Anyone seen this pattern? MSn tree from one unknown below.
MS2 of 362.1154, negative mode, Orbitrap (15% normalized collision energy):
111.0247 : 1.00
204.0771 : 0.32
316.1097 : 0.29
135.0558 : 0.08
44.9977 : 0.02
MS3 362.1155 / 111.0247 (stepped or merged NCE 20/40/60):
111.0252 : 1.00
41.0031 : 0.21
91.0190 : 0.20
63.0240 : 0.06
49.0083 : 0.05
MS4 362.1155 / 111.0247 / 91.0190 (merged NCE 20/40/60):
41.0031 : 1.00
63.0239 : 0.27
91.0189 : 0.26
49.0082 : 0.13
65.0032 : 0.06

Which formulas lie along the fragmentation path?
C17H17FN3O5-, minus C11H13N3O4 gives C6H4FO-, minus FH gives C6H3O-
{"adduct": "[M+HCOO]-", "formula": "C16H16FN3O3", "smiles": "NC(=O)c1cccc(NC(=O)NCCOc2ccc(F)cc2)c1"}
